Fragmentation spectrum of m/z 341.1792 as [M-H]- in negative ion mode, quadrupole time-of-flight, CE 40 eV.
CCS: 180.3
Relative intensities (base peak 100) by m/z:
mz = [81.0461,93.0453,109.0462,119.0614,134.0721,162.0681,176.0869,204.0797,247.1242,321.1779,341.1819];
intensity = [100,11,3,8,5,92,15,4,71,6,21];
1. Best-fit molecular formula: C19H23FN4O
2. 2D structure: O=C(NC1CCc2[nH]cnc2C1)N1CCC(Cc2ccc(F)cc2)C1
3. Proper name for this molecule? 3-[(4-fluorophenyl)methyl]-N-(4,5,6,7-tetrahydro-1H-1,3-benzodiazol-5-yl)pyrrolidine-1-carboxamide
